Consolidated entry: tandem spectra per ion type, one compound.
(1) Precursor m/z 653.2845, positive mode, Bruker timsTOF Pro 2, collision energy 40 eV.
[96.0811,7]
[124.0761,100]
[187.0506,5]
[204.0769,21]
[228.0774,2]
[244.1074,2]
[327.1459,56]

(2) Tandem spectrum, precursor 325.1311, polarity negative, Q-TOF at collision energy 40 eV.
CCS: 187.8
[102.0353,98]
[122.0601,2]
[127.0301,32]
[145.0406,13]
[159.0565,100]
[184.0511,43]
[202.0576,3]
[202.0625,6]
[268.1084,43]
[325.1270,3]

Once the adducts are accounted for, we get 326.1386 from 653.2845 as [2M+H]+, 326.1384 from 325.1311 as [M-H]-.
1. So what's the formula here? C17H18N4O3
2. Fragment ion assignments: from the [2M+H]+ precursor, 327.1459 C17H19N4O3+, 204.0769 C10H10N3O2+, 187.0506 C10H7N2O2+, 124.0761 C7H10NO+, 96.0811 C6H10N+
3. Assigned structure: Cc1nnc(-c2cccc(C(=O)NC3CC(=O)N(C4CC4)C3)c2)o1
